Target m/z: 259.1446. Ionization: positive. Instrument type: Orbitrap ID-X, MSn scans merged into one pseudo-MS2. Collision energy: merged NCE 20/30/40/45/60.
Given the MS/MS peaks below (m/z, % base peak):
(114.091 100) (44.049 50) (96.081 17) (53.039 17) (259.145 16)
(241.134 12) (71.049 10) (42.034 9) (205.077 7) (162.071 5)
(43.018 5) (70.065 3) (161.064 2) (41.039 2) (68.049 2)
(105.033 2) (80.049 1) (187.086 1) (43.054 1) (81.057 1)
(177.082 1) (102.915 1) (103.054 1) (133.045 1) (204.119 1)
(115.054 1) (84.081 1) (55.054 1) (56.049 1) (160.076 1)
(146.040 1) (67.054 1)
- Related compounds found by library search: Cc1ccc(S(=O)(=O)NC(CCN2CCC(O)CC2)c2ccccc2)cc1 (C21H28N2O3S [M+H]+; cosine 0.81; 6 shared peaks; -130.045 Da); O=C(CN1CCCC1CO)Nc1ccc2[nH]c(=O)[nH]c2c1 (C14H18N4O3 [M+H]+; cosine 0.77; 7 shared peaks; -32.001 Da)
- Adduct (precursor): [M+H]+
- How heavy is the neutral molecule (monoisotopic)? 258.1368
- Possible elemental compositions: C6H20FN6O2P (+1.5 ppm), C10H21F3N2S (-1.7 ppm), C15H18N2O2 (+1.9 ppm), C12H22ClF3 (+4.3 ppm); 8 CHNOPSFCl formulas within 5 ppm
- Formula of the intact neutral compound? C15H18N2O2
- What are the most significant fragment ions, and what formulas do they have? 241.134 C15H17N2O+; 114.091 C6H12NO+; 96.081 C6H10N+; 53.039 C4H5+; 44.049 C2H6N+
- double_bond_equivalents: 8
- Structure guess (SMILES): OC1CCN(Cc2cc(-c3ccccc3)on2)CC1
